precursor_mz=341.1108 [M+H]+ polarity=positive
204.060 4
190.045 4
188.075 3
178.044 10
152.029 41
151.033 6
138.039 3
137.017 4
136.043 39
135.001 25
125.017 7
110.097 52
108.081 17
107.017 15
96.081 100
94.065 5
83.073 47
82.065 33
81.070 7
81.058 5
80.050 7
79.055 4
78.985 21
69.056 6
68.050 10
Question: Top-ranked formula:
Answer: C14H20N4O2S2
Question: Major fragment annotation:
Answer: 152.029 C6H6N3S+, 136.043 C4H10NO2S+, 110.097 C7H12N+, 96.081 C6H10N+, 83.073 C5H9N+
Question: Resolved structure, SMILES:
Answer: CS(=O)(=O)CCN1CCC(Nc2ncnc3ccsc23)CC1
Question: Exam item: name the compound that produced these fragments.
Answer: 1-(2-methanesulfonylethyl)-N-{thieno[3,2-d]pyrimidin-4-yl}piperidin-4-amine
Question: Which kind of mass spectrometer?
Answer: Bruker timsTOF Pro 2
Question: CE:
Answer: 60 eV
Question: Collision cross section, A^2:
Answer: 171.7
